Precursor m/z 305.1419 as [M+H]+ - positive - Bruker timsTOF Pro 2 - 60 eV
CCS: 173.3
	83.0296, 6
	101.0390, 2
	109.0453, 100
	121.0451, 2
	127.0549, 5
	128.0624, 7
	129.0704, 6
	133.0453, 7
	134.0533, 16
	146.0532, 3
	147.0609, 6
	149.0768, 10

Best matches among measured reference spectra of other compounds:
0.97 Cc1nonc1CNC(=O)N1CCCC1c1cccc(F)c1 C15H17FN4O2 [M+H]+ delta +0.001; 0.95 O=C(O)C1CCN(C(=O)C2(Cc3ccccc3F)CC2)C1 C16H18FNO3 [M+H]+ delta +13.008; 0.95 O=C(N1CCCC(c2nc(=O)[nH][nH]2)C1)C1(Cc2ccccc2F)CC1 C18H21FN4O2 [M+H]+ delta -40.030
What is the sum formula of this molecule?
C15H17FN4O2
Functional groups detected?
urea; benzene ring; pyrrolidine; aryl fluoride
Which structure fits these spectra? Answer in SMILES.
Cc1nonc1CNC(=O)N1CCC(c2cccc(F)c2)C1
